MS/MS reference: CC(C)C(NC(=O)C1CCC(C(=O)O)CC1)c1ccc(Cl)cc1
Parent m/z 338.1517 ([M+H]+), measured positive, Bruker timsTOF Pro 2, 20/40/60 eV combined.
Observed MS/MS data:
strong (>30%): 125.0157 [C7H6Cl+] 167.0628 [C10H12Cl+]
medium (5-30%): 139.0312 172.0971 [C8H14NO3+]
weak (<5%): 81.0701 [C6H9+] 89.0387 [C7H5+] 103.0544 [C8H7+] 137.0599 [C8H9O2+] 338.1522 [C18H25ClNO3+]
Ion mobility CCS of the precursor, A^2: 187.0
